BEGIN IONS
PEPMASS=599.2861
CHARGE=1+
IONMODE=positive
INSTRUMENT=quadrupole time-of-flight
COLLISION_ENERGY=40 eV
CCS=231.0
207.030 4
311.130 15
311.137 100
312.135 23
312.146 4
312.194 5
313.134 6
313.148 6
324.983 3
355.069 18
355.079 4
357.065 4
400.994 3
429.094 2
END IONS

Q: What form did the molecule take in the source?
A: [2M+Na]+
Q: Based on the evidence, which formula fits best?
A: C16H20N2O3
Q: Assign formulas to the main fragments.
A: 311.137 C16H20N2NaO3+
